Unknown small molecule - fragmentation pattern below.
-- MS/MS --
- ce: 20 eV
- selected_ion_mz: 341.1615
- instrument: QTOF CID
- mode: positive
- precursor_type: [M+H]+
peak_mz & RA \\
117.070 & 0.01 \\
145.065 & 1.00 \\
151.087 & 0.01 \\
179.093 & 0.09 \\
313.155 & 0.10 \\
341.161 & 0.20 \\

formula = C18H20N4O3
smiles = O=C(O)C1CC(NC(=O)c2ccc3c(c2)CCC3)C(n2ccnn2)C1
